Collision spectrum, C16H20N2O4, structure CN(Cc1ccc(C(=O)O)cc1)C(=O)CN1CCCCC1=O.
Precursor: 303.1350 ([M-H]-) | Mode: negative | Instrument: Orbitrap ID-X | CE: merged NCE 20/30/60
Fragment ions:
strong (>30%): 146.0610 303.1345
medium (5-30%): 83.0501 87.0559 98.0610 113.0352 160.0766 169.0979 259.1447
weak (<5%): 81.0340 118.0662 131.0374 154.0873 244.1214
